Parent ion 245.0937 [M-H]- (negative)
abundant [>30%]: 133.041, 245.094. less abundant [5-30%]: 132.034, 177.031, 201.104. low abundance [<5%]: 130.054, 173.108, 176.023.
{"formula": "C13H14N2O3", "fragments": "201.104 C12H13N2O-; 177.031 C8H5N2O3-; 133.041 C7H5N2O-; 132.034 C7H4N2O-; 130.054 C8H6N2-", "neutral_losses": "CO2 (carbon dioxide) to 201.104", "smiles": "O=C(O)c1ccc2c(c1)[nH]c(=O)n2C1CCCC1", "instrument": "Bruker timsTOF Pro 2", "collision_energy": "stepped 20/40/60 eV", "ccs": "156.4"}
